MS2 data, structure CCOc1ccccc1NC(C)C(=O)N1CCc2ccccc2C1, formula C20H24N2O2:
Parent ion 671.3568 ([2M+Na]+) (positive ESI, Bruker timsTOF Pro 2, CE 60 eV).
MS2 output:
strong, > 30 %: [164.107]
medium, 5–30 %: [134.098 / 187.077 / 171.079 / 187.074]
weak, ≤ 5 %: [158.059]
